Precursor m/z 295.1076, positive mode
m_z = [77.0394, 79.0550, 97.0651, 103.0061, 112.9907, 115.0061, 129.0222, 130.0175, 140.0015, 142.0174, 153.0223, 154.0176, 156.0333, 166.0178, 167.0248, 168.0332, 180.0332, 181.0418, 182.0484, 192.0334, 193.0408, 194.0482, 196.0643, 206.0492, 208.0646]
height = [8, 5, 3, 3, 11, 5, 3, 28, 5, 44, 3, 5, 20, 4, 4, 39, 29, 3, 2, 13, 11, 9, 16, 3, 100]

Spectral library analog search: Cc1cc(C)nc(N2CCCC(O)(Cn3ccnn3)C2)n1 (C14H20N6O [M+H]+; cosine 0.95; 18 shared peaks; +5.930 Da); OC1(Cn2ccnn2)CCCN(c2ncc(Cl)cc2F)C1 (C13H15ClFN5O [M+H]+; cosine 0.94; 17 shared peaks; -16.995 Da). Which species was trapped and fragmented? [M+H]+. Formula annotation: C12H15ClN6O. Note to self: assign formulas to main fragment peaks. 208.0646 C10H11ClN3+; 180.0332 C8H7ClN3+; 168.0332 C7H7ClN3+; 142.0174 C5H5ClN3+; 130.0175 C4H5ClN3+. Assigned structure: OC1(Cn2ccnn2)CCCN(c2ncc(Cl)cn2)C1. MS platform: Bruker timsTOF Pro 2. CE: 40 eV. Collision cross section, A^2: 158.8.
